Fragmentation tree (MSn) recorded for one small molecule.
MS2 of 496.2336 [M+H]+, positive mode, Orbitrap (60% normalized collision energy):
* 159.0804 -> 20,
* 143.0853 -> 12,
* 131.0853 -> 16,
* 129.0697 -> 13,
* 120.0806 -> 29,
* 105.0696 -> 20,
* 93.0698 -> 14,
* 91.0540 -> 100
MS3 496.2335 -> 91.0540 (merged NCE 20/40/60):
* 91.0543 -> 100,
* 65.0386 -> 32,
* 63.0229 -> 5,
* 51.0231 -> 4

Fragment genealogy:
C28H34NO7+ -(C21H27NO7)-> C7H7+
{"formula": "C28H33NO7", "smiles": "CC1CC=CC2C3OC3(C)C(C)C3C(Cc4ccccc4)NC(=O)C23OC(=O)OC=CC(C)(O)C1=O"}
